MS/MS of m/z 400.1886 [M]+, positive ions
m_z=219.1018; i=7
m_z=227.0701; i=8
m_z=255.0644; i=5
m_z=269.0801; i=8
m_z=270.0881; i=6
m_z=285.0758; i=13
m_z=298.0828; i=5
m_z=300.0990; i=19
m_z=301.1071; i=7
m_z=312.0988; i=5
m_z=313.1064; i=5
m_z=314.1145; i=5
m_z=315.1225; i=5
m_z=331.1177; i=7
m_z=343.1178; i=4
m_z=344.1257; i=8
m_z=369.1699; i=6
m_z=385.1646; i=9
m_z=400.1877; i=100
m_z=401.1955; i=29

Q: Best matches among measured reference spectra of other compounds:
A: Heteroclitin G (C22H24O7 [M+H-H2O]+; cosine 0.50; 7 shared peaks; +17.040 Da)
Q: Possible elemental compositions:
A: C23H28O6 (+1.4 ppm), C20H29FO7 (-1.5 ppm), C22H23F3N4 (+4.2 ppm), C18H37ClO3S2 (+4.7 ppm); 53 CHNOPSFCl formulas within 5 ppm
Q: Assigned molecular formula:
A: C23H28O6
Q: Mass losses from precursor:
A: CH3 (a methyl radical) to 385.1646
Q: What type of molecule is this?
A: Phenylpropanoids and polyketides > Tannins > Hydrolyzable tannins
Q: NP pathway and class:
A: Shikimates and Phenylpropanoids / Lignans / Dibenzocyclooctadienes lignans
Q: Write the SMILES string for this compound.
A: COc1cc2c(c(OC)c1OC)-c1c(cc3c(c1OC)OCO3)CC(C)C(C)C2
Q: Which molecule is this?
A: Schisandrin B
Q: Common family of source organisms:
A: Schisandraceae
Q: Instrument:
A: Orbitrap ID-X
Q: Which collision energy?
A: merged NCE 20/30/60
